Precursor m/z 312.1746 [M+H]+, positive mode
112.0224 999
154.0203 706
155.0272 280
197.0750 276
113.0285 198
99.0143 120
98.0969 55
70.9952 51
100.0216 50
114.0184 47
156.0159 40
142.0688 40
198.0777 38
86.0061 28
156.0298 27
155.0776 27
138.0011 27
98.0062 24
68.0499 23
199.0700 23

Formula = C15H25N3O2S
Rdbe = 5
Groups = alcohol; urea; pyrrolidine; thiazole
Smiles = CC(C)Cc1ncc(CNC(=O)N2CCC(C(C)O)C2)s1
Instrument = Bruker timsTOF Pro 2
Collision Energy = 60 eV
Ccs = 181.6
